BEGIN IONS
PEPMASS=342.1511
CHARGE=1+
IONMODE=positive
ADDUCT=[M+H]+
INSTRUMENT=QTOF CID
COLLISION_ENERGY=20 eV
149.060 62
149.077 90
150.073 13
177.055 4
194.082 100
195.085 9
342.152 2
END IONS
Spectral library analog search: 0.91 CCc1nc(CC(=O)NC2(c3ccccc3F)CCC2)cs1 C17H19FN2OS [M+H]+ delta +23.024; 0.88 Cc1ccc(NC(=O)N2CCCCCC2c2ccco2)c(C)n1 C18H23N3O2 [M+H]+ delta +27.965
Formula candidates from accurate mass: C11H23N3O9 (+1.2 ppm), C10H21F2N7O2S (-2.1 ppm), C20H20FNO3 (+3.2 ppm), C10H24N5O6P (-7.6 ppm); 48 CHNOPSFCl formulas within 10 ppm
What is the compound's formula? C20H20FNO3
Which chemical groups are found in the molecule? amide, benzene ring, aryl fluoride
Structure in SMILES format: O=C(Cc1ccc2c(c1)OCCO2)NC1CCCc2cc(F)ccc21
